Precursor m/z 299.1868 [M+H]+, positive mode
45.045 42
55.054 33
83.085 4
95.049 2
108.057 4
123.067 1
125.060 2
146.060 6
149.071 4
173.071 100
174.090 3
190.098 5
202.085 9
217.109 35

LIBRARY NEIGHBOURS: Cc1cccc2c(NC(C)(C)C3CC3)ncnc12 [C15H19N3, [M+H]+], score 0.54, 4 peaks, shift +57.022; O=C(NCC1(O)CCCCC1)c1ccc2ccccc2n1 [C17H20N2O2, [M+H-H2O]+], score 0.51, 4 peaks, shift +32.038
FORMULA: C17H22N4O
RDBE: 9
SMILES: COc1ccc(Nc2cc(NC3CCCCC3)ncn2)cc1
NAME: VUT-MK142
INSTRUMENT: Orbitrap ID-X
COLLISION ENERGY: 60% (normalized)
